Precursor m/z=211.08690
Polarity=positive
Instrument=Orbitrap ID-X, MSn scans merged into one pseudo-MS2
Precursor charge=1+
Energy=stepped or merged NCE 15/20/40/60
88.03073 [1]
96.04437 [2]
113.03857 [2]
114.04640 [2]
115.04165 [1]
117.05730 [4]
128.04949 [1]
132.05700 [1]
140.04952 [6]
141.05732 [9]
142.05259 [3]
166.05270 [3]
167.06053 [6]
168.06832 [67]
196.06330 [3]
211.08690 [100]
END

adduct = [M+H]+
candidate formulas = C5H12ClFN6 (+0.1 ppm), C13H10N2O (+1.5 ppm), C10H11FN2O2 (-4.0 ppm), C5H14N4O3S (+4.6 ppm)
formula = C13H10N2O
fragments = 196.06330 C12H8N2O+, 168.06832 C11H8N2+, 167.06053 C11H7N2+, 166.05270 C11H6N2+
neutral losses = CH3 (a methyl radical) to 196.06330
rdbe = 10
class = Organic oxygen compounds > Organooxygen compounds > Ethers
groups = methoxy; pyridine; alkyne
smiles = COc1cncc(C#Cc2ccccn2)c1
name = methoxy-PEPy
